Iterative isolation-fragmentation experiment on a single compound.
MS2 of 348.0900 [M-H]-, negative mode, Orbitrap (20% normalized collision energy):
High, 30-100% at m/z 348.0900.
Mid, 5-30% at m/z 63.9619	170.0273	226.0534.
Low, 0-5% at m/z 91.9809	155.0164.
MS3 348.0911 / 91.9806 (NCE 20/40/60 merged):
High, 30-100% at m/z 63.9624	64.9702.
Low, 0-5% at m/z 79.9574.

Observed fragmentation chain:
C17H18NO5S-, minus C16H16O3 gives CH2NO2S-
1. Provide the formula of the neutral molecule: C17H19NO5S
2. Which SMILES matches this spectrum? O1COc2cc(C(C)(O)CNS(=O)(=O)Cc3ccccc3)ccc21
